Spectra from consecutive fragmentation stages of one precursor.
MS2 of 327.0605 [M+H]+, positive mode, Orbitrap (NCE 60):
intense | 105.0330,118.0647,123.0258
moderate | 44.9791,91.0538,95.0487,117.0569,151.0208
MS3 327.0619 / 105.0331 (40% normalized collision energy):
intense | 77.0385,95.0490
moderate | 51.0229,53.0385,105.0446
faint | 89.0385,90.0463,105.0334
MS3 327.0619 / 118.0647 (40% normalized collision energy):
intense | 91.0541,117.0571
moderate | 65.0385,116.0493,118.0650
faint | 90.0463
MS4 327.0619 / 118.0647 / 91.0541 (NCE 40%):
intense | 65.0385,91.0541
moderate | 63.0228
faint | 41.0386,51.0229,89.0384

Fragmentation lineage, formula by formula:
C17H15N2OS2+, minus C10H10N2S2 gives C7H5O+
1. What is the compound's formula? C17H14N2OS2
2. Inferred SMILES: Cc1ccccc1-c1nsc(SCC(=O)c2ccccc2)n1
